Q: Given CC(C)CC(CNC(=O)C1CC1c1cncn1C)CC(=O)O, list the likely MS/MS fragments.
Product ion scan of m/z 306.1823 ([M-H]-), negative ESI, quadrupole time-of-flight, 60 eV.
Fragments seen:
81.0460|1.00(C4H5N2-) 106.0533|0.60(C6H6N2-) 105.0455|0.34(C6H5N2-) 119.0604|0.20(C7H7N2-) 80.0503|0.14(C5H6N-)
147.0560|0.10(C8H7N2O-) 93.0455|0.10(C5H5N2-) 117.0445|0.07(C7H5N2-) 110.0968|0.07(C7H12N-) 121.0768|0.06(C7H9N2-)
107.0608|0.06(C6H7N2-) 80.0372|0.06 92.0504|0.06(C6H6N-) 104.0387|0.05(C6H4N2-) 67.0298|0.04(C3H3N2-)
CCS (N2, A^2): 177.2
